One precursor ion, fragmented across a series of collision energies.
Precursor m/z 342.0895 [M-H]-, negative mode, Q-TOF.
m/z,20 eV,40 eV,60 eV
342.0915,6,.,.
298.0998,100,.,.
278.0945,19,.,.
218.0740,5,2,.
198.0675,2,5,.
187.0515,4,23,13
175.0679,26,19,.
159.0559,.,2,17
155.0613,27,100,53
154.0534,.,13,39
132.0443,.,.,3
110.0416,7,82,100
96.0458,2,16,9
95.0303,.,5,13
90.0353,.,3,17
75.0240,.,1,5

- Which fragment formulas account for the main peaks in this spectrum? 298.0998 C16H13FN3O2-; 187.0515 C10H7N2O2-; 175.0679 C10H8FN2-; 155.0613 C10H7N2-; 96.0458 C5H6NO-; 95.0303 C6H4F-; 90.0353 C6H4N-
- Assigned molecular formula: C17H14FN3O4
- What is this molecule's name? 5-({[1-(2-fluorophenyl)-5-methyl-1H-pyrazol-4-yl]formamido}methyl)furan-2-carboxylic acid
- Propose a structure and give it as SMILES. Cc1c(C(=O)NCc2ccc(C(=O)O)o2)cnn1-c1ccccc1F
